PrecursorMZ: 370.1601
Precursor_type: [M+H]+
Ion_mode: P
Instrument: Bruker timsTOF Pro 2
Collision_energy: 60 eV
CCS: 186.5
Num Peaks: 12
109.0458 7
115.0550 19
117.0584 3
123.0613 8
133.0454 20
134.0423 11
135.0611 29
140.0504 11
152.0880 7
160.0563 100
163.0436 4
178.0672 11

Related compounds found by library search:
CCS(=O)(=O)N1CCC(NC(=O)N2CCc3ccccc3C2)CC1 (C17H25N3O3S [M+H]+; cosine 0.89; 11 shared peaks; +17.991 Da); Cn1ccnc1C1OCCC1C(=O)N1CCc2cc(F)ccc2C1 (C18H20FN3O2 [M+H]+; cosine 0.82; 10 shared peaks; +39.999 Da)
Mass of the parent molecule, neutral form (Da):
369.1522
What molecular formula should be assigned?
C17H24FN3O3S
Exercise: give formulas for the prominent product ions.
178.0672 C10H9FNO+, 160.0563 C10H7FN+, 135.0611 C9H8F+, 133.0454 C9H6F+, 123.0613 C8H8F+
Write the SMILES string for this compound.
CS(=O)(=O)N1CCC(CNC(=O)N2CCc3cc(F)ccc3C2)CC1
Name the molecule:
6-fluoro-N-[(1-methanesulfonylpiperidin-4-yl)methyl]-1,2,3,4-tetrahydroisoquinoline-2-carboxamide
